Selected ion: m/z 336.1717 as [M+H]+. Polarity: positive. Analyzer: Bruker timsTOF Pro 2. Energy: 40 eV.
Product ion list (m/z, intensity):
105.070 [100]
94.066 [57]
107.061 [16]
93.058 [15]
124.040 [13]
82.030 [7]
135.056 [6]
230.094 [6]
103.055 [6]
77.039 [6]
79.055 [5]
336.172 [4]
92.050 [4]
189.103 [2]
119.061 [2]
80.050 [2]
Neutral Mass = 335.1634
Precursor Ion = C20H22N3O2+
Fragments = 107.061 C6H7N2+; 105.070 C8H9+; 94.066 C6H8N+
Diagnostic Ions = 77.039 = phenyl
Formula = C20H21N3O2
Rdbe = 12
Groups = amide; benzene ring; pyridine
Smiles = Cc1ccccc1CN(Cc1cccnc1)C(=O)c1c(C)noc1C
Name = 3,5-dimethyl-N-[(2-methylphenyl)methyl]-N-[(pyridin-3-yl)methyl]-1,2-oxazole-4-carboxamide
